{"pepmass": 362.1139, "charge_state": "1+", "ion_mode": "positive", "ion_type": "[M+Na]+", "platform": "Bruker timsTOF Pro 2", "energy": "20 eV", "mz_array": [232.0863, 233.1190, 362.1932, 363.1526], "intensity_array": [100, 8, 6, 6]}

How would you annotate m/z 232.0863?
C12H16ClNNa+
What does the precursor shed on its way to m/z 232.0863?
C5H6O4
Assigned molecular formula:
C17H22ClNO4
RDB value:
7
Best-matching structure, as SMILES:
COC(C)(C(=O)O)C(=O)N1CCC(Cc2ccccc2Cl)CC1
Chemical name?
3-{4-[(2-chlorophenyl)methyl]piperidin-1-yl}-2-methoxy-2-methyl-3-oxopropanoic acid
